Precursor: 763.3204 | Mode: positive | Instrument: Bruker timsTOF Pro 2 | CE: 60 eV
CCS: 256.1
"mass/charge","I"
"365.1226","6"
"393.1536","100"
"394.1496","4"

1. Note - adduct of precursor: [2M+Na]+
2. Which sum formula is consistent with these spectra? C19H22N4O4
3. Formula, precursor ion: C38H44N8NaO8+
4. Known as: 5-[2-(2-ethoxypyridine-3-carbonyl)-2-azabicyclo[2.1.1]hexan-5-yl]-N,N-dimethyl-1,3-oxazole-4-carboxamide
5. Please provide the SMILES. c1(C(=O)N(C)C)ncoc1C1C2CC1N(C(=O)c1cccnc1OCC)C2
